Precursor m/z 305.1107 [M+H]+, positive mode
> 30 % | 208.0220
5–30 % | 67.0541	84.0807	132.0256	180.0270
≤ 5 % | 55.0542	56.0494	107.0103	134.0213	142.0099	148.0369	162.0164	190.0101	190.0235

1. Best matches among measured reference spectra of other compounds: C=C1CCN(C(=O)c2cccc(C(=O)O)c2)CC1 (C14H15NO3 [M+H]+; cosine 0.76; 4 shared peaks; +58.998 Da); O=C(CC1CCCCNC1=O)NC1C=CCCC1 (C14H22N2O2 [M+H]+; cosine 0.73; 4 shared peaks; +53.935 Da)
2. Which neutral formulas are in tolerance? C13H15F3N2O3 (-0.2 ppm), C9H21ClN2O7 (-1.0 ppm), C8H21FN4O3S2 (-1.6 ppm), C11H20N4O2S2 (+2.2 ppm), C10H22ClFN2O3S (+3.5 ppm); 23 CHNOPSFCl formulas within 5 ppm
3. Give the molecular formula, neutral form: C13H15F3N2O3
4. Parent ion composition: C13H16F3N2O3+
5. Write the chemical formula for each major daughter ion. 134.0213 C5H3F3N+; 84.0807 C5H10N+; 67.0541 C5H7+; 56.0494 C3H6N+; 55.0542 C4H7+
6. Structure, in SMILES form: COC1CCN(C(=O)c2cc(C(F)(F)F)c[nH]c2=O)CC1
7. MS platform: Orbitrap ID-X
8. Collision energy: NCE 60
